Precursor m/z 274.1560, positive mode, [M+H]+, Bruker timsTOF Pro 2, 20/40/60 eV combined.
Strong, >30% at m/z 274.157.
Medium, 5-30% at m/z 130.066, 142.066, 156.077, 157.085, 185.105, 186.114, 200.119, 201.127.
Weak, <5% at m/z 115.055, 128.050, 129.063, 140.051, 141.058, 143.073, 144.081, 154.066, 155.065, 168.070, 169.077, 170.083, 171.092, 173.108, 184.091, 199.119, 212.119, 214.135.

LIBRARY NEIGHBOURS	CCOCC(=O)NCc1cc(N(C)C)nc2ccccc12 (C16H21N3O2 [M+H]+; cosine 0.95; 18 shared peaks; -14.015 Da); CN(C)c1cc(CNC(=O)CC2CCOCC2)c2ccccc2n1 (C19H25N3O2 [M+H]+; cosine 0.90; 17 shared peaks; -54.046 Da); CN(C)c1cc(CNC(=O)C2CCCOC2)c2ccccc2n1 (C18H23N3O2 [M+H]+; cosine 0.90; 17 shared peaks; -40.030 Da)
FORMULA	C15H19N3O2
FRAGMENTS	212.119 C13H14N3+; 200.119 C12H14N3+; 186.114 C12H14N2+; 173.108 C11H13N2+; 170.083 C11H10N2+; 143.073 C10H9N+; 142.066 C10H8N+; 130.066 C9H8N+
SMILES	c12ccccc1nc(N(C)C)cc2CNC(=O)COC
NAME	N-{[2-(dimethylamino)quinolin-4-yl]methyl}-2-methoxyacetamide
